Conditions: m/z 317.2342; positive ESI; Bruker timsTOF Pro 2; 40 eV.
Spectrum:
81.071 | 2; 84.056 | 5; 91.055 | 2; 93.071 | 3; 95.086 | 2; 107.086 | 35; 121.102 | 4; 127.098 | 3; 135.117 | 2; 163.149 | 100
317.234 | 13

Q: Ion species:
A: [M+H]+
Q: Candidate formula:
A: C18H28N4O
Q: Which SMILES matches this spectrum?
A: CN(Cc1nncn1C)C(=O)C12CC3CC(C)(CC(C)(C3)C1)C2
Q: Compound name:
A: N,3,5-trimethyl-N-[(4-methyl-4H-1,2,4-triazol-3-yl)methyl]adamantane-1-carboxamide
